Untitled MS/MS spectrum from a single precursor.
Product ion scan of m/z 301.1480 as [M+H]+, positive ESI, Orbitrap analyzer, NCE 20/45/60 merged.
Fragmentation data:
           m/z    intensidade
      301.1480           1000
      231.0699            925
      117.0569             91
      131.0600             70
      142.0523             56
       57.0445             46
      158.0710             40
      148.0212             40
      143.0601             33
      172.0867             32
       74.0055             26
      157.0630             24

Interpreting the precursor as [M+H]+ gives M = 301.1480 - 1.0073, i.e. 300.1407 Da.
The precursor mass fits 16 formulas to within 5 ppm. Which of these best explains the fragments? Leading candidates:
C16H20N4S -0.5 ppm, 100%
C10H19F3N4O3 -0.7 ppm, 80%
C17H26Cl2 -1.4 ppm, 67%
C11H23F2N2O3P -2.4 ppm, 70%
C12H23ClF2N2O2 -3.0 ppm, 70%
Most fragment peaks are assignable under C16H20N4S, so it is kept (-0.5 ppm, RDBE 9).
Identify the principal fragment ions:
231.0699 C11H11N4S+, loss of C5H10
117.0569 C8H7N+, loss of C8H14N3S
Pretty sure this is CC(C)CCSc1nnc(-c2c[nH]c3ccccc23)n1C - formula checks out as C16H20N4S.
